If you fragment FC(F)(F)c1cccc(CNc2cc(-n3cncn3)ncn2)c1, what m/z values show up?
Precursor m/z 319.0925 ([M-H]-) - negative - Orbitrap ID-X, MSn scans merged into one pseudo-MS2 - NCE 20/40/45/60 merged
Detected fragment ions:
{65.014, 56}|{68.025, 324} = C2H2N3-|{92.025, 57} = C4H2N3-|{93.021, 80}|{105.033, 31}|{119.036, 251}|{133.039, 49}|{145.027, 115}|{146.047, 68} = C6H4N5-|{159.042, 112} = C6H3N6-|{292.081, 136}|{319.092, 1000} = C14H10F3N6-
